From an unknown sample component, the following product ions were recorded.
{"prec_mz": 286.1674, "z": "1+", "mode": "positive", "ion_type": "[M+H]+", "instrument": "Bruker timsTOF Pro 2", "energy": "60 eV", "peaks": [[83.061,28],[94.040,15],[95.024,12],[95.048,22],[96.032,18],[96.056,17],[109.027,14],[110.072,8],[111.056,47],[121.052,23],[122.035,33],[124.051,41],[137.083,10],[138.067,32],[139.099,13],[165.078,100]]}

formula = C15H19N5O
smiles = CC(NC(=O)Nc1cncnc1N(C)C)c1ccccc1
